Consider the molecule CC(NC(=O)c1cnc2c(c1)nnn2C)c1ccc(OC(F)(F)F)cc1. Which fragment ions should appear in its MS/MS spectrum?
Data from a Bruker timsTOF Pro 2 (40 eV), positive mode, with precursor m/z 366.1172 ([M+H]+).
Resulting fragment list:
+++ [30-100%] | 178.073
++ [5-30%] | 103.055 133.051 163.062 366.117
+ [0-5%] | 77.039 78.034 105.045 133.040 135.067 161.046 280.120
Collision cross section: 189.2
